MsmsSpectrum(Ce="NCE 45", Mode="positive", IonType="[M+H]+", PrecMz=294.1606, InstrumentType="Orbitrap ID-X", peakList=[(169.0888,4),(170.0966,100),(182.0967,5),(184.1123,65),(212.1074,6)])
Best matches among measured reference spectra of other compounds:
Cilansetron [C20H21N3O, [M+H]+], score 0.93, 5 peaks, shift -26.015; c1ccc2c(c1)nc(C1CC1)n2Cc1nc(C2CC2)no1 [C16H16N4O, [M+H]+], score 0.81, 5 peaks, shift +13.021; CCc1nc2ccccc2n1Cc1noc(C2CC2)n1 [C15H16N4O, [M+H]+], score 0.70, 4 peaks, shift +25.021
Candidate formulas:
C10H21ClFN7 (+0.8 ppm), C18H19N3O (+1.7 ppm), C15H20FN3O2 (-2.2 ppm); 9 CHNOPSFCl formulas within 5 ppm
Chemical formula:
C18H19N3O
Deduce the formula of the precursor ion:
C18H20N3O+
Predicted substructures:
ketone; benzene ring; indole; imidazole
Structural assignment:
c12c(n(C)c3ccccc13)CCC(Cn1ccnc1C)C2=O
Name:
ondansetron
